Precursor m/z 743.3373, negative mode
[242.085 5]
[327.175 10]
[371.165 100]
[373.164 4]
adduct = [2M-H]-
formula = C17H28N2O5S
rdbe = 5
groups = carboxylic acid; amide; sulfonamide; piperidine
smiles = O=C(O)C1CCCN(S(=O)(=O)C2CCCN(C(=O)C3CCCC3)C2)C1
instrument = Bruker timsTOF Pro 2
collision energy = 40 eV
ccs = 255.0
